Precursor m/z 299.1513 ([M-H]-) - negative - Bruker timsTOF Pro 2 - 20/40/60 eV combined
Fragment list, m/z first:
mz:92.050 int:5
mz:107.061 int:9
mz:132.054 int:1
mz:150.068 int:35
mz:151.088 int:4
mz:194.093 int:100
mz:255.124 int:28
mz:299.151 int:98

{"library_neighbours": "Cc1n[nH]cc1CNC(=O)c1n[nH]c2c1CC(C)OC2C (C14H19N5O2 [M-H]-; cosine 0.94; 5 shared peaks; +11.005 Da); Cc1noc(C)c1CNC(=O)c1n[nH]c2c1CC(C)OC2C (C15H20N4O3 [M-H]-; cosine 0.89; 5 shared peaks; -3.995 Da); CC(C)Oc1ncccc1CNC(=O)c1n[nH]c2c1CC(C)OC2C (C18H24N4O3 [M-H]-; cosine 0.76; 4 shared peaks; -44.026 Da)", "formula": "C16H20N4O2", "smiles": "CC1Cc2c(C(=O)NCCc3cccnc3)n[nH]c2C(C)O1"}
